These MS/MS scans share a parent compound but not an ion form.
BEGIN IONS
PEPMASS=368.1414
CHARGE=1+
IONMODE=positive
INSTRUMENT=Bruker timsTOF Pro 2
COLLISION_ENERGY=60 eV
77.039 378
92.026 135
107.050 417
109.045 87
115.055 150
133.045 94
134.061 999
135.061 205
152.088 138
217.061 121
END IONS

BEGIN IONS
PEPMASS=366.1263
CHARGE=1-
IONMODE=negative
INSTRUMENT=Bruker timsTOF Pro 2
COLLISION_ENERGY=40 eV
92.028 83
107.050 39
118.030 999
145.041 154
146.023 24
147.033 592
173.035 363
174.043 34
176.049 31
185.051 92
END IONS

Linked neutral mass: 367.1341 from 368.1414 as [M+H]+; 367.1336 from 366.1263 as [M-H]-
Write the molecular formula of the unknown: C20H18FN3O3. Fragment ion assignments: from the [M+H]+ precursor, 217.061 C11H9N2O3+; 152.088 C9H11FN+; 133.045 C9H6F+; 107.050 C7H7O+; 77.039 C6H5+. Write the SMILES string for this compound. COc1ccc(-n2cc(O)c(C(=O)NC3(c4cccc(F)c4)CC3)n2)cc1.
